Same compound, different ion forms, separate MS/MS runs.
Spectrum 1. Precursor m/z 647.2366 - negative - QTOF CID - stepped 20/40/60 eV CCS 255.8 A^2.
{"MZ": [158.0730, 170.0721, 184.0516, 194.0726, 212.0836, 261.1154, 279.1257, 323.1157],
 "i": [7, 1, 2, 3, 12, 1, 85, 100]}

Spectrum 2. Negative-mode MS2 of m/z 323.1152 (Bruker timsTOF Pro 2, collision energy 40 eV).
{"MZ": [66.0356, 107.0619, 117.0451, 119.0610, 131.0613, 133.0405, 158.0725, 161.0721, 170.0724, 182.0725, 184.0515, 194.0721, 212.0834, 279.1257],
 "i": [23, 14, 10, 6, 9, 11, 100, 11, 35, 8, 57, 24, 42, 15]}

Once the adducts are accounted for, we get 324.1219 from 647.2366 as [2M-H]-; 324.1225 from 323.1152 as [M-H]-.
Composition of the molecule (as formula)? C17H16N4O3. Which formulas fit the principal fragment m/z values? from the [M-H]- precursor, 212.0834 C12H10N3O-; 194.0721 C12H8N3-; 184.0515 C10H6N3O-; 170.0724 C10H8N3-; 158.0725 C9H8N3-. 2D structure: O=C(CCn1cccc1)Nc1cccc(-n2ccc(C(=O)O)n2)c1. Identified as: 1-{3-[3-(1H-pyrrol-1-yl)propanamido]phenyl}-1H-pyrazole-3-carboxylic acid.
